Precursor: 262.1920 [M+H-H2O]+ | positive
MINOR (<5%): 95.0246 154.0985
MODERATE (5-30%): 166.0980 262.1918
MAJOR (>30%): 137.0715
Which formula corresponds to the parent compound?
C15H25N3O2
Canonical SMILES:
CCCn1cc(C(=O)NCC2(O)CCCC2(C)C)cn1
Instrument:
Bruker timsTOF Pro 2
CE:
20 eV
CCS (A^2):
166.7
